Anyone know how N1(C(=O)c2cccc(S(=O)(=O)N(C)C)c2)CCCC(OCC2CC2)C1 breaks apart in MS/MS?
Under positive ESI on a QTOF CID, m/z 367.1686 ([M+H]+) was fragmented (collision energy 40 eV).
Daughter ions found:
peaks = [(84.0816,3),(105.0340,14),(120.0211,2),(121.0289,7),(168.9958,39),(184.0434,3),(186.0923,2),(212.0381,100),(295.1120,5)]
